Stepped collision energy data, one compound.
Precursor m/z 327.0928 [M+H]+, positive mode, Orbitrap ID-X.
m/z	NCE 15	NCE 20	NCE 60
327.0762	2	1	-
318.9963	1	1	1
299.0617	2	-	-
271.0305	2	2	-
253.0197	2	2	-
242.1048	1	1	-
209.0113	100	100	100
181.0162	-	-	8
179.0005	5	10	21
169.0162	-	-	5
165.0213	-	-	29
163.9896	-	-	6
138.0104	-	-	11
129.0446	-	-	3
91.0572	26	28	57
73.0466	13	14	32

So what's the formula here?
C14H19ClN2O3Si
Annotation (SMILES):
C[Si](C)(C)CCOCn1ccc2c(Cl)c(C(=O)O)cnc21
